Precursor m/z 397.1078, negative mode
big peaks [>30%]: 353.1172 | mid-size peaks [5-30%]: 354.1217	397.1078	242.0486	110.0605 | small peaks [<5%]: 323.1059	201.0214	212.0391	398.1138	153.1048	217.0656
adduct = [M-H]-
formula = C17H22N2O7S
precursor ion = C17H21N2O7S-
fragments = 353.1172 C16H21N2O5S-, 323.1059 C15H19N2O4S-, 242.0486 C10H12NO4S-, 201.0214 C8H9O4S-, 110.0605 C6H8NO-
groups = carboxylic acid, amide, methoxy, sulfonamide, benzene ring, piperazine
smiles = COc1ccc(OC)c(S(=O)(=O)N2CCN(C(=O)C3(C(=O)O)CC3)CC2)c1
instrument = Bruker timsTOF Pro 2
collision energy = 20 eV
ccs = 209.2
